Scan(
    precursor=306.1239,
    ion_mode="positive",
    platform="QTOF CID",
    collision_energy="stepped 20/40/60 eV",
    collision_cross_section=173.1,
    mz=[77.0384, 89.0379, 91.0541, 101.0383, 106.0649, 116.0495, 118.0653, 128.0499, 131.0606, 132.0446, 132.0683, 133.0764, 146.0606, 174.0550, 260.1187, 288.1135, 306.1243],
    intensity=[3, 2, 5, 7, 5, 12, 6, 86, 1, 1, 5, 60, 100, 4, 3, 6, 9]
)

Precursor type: [M+H]+. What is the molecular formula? C18H15N3O2. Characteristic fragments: 91.0541 = benzyl/tropylium. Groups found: amide; lactam; benzene ring; indole. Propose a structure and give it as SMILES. O=C1CC(C(=O)Nc2ccc3[nH]ccc3c2)c2ccccc2N1.
